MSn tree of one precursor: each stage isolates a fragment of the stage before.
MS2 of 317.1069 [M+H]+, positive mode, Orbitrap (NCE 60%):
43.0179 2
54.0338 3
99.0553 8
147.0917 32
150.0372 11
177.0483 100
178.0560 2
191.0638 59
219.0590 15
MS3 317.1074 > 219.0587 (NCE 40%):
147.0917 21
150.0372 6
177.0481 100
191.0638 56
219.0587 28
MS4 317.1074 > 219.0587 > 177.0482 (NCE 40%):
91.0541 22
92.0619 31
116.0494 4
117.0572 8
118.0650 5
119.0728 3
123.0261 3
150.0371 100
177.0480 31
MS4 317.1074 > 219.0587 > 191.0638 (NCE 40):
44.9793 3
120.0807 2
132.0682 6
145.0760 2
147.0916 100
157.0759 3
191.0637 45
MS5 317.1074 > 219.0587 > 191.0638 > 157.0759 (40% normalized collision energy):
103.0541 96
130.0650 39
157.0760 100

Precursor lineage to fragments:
C15H17N4O2S+ -(C4H6N2O)-> C11H11N2OS+ -(C2H2O)-> C9H9N2S+
C15H17N4O2S+ -(C4H6N2O)-> C11H11N2OS+ -(CO)-> C10H11N2S+ -(H2S)-> C10H9N2+
formula: C15H16N4O2S
smiles: Cc1cc(NC(=O)CSc2nc3cc(C)c(C)cc3[nH]2)no1
